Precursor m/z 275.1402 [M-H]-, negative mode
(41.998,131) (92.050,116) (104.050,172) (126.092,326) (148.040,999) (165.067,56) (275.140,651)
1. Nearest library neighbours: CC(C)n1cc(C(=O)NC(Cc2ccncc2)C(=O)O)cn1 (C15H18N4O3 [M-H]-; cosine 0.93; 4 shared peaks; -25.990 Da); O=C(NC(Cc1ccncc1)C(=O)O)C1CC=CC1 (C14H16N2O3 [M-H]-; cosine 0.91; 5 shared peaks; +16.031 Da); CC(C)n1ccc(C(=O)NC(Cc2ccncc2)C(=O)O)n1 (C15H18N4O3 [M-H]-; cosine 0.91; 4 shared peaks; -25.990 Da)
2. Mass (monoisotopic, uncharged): 276.1474
3. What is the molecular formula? C15H20N2O3
4. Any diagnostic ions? 41.998 = cyanate
5. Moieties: carboxylic acid, amide, pyridine
6. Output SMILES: C(Cc1ccccn1)(NC(=O)C1CCCCC1)C(=O)O
7. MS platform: Orbitrap ID-X
8. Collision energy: NCE 20/30/60 merged
